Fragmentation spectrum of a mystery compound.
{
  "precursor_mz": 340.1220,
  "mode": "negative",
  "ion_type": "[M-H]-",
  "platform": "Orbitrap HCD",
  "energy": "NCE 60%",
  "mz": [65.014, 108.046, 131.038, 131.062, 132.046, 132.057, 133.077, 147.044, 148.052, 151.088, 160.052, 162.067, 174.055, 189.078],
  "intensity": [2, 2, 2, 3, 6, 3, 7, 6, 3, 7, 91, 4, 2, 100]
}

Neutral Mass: 341.1288
Precursor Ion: C17H15FN5O2-
Fragments: 189.078 C9H9N4O-, 160.052 C8H6N3O-, 147.044 C7H5N3O-, 133.077 C8H9N2-, 132.046 C8H6NO-
Formula: C17H16FN5O2
Rdbe: 12
Groups: urea; benzene ring; pyrazole; pyrimidine; aryl fluoride
Smiles: O=C(NCc1ccc(F)cc1)N1CCc2nc3cc[nH]n3c(=O)c2C1
